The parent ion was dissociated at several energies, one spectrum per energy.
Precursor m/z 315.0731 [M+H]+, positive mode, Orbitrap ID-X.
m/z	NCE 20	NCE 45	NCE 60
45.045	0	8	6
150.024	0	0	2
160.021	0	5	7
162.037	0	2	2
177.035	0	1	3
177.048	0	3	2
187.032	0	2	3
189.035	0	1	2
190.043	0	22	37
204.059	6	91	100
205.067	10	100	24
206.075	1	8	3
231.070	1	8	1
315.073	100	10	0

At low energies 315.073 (C15H15N4S2+) dominates the spectrum; 204.059 (C10H10N3S+) does so at high energies.
{"fragments": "205.067 C10H11N3S+, 204.059 C10H10N3S+, 190.043 C9H8N3S+", "formula": "C15H14N4S2", "smiles": "C(=NNc1ncnc2sc3c(c12)CCCC3)c1cccs1"}
